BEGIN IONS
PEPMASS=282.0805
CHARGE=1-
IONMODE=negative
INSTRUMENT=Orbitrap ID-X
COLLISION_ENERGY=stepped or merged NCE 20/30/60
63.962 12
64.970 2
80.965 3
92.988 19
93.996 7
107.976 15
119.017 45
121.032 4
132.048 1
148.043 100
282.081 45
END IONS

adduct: [M-H]-
neutral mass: 283.0878
precursor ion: C13H16NO4S-
fragments: 148.043 C5H10NO2S-; 119.017 C4H7O2S-; 93.996 CH4NO2S-; 92.988 CH3NO2S-; 63.962 O2S-
formula: C13H17NO4S
rdbe: 6
groups: carboxylic acid; sulfonamide; benzene ring
smiles: CN(Cc1ccc(C(=O)O)cc1)S(=O)(=O)CC1CC1
